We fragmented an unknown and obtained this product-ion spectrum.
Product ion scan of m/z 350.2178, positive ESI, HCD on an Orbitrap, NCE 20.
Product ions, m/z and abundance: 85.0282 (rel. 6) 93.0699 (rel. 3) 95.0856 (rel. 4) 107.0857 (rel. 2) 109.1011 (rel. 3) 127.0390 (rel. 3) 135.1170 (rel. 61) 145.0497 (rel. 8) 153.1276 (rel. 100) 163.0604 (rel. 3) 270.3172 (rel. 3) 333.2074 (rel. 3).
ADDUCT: [M+NH4]+
PRECURSOR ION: C16H32NO7+
FRAGMENTS: 153.1276 C10H17O+; 145.0497 C6H9O4+; 135.1170 C10H15+; 127.0390 C6H7O3+; 109.1011 C8H13+; 95.0856 C7H11+; 93.0699 C7H9+; 85.0282 C4H5O2+
FORMULA: C16H28O7
SMILES: CC(C)C1=CCC(C)(O)C(OC2OC(CO)C(O)C(O)C2O)C1
